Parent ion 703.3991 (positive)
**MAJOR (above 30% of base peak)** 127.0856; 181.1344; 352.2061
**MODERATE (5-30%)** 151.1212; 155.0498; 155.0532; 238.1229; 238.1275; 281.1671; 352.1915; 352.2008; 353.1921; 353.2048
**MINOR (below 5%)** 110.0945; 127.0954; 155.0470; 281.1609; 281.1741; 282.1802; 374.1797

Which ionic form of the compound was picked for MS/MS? [2M+H]+
Formula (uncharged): C21H25N3O2
Substructure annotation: amide, lactam, tertiary amine, benzene ring, piperidine
Enter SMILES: CN1CCC(N2CCCC(NC(=O)c3ccc4ccccc4c3)C2)C1=O
MS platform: Bruker timsTOF Pro 2
Energy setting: 60 eV
CCS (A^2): 262.3
